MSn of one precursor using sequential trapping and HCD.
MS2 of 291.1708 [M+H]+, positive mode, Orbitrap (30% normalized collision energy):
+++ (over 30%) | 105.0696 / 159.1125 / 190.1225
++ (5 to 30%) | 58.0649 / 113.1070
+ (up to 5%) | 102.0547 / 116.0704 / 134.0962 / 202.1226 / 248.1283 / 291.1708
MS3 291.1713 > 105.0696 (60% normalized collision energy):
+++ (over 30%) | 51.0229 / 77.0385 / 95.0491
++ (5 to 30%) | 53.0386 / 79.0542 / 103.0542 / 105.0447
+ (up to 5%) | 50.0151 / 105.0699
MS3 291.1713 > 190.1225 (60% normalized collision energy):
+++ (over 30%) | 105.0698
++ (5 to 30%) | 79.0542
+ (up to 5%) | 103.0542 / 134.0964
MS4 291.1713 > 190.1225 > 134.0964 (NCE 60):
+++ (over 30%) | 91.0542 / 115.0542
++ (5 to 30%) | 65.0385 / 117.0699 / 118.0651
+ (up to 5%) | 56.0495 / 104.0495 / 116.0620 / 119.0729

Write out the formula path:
C16H23N2O3+ -(C8H14N2O3)-> C8H9+
C16H23N2O3+ -(C4H7NO2)-> C12H16NO+ -(C3H4O)-> C9H12N+
formula	C16H22N2O3
name	2-[4-(2-phenylpropanoyl)-1,4-diazepan-1-yl]acetic acid
smiles	CC(C(=O)N1CCCN(CC(=O)O)CC1)c1ccccc1
